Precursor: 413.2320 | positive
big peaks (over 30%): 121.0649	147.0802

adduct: [M+H-H2O]+
candidate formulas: C21H38F4S2 (+0.4 ppm), C25H34O6 (-0.6 ppm), C19H35N4O5P (+1.8 ppm); 50 CHNOPSFCl formulas within 5 ppm
formula: C25H34O6
fragments: 147.0802 C10H11O+, 121.0649 C8H9O+
class: Steroids and steroid derivatives / Hydroxysteroids
smiles: CCCC1OC2CC3C4CCC5=CC(=O)C=CC5(C)C4C(O)CC3(C)C2(C(=O)CO)O1
name: budesonide
instrument: Orbitrap ID-X
collision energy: 60% (normalized)
